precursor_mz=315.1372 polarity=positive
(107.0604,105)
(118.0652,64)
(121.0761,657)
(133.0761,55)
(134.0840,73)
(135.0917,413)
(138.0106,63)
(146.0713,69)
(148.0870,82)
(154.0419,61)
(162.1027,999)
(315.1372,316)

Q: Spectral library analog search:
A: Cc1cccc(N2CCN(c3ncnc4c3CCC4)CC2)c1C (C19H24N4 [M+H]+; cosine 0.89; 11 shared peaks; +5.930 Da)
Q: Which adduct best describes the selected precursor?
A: [M+H]+
Q: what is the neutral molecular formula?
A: C17H19ClN4
Q: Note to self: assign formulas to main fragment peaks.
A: 162.1027 C9H12N3+, 121.0761 C7H9N2+, 107.0604 C6H7N2+
Q: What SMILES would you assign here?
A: Clc1cccc(N2CCN(c3ncnc4c3CCC4)CC2)c1
Q: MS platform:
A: Orbitrap ID-X
Q: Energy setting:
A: NCE 60%
